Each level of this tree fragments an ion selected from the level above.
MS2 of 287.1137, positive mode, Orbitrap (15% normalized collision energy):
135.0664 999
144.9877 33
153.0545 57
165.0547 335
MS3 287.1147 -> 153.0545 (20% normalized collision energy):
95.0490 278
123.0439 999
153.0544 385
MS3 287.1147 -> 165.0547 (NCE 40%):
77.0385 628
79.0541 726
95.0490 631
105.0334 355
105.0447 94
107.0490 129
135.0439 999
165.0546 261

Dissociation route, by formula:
C14H15N4O3+ -(C6H6N4)-> C8H9O3+
C14H15N4O3+ -(C5H6N4)-> C9H9O3+
Precursor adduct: [M+H]+
Proposed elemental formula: C14H14N4O3
What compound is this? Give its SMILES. COc1cc2c(cc1CNc1n[nH]c(C)c1C#N)OCO2
